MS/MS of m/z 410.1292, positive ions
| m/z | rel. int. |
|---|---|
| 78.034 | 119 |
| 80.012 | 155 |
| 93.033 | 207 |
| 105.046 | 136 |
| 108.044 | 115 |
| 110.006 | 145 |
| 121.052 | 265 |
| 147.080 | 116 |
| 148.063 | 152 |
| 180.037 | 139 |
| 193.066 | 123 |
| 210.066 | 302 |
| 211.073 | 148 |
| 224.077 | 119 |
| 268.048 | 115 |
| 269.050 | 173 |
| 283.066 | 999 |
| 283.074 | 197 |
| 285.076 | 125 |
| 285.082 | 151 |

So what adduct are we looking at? [M+H-NH3]+
Monoisotopic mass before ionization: 426.1474
Possible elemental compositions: C20H22N6O3S (+2.5 ppm), C10H28Cl2N8O6 (-5.7 ppm), C17H23F5N4OS (-6.6 ppm), C18H21F3N6OS (+8.2 ppm), C22H23FN4O2S (-9.6 ppm); 212 CHNOPSFCl formulas within 10 ppm
Proposed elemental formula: C20H22N6O3S
Write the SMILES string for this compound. COc1ccc(-n2c(SC(C(=O)NC(N)=O)C(C)C)nnc2-c2ccncc2)cc1
Instrument: Bruker timsTOF Pro 2
Collision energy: 60 eV
CCS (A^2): 197.1
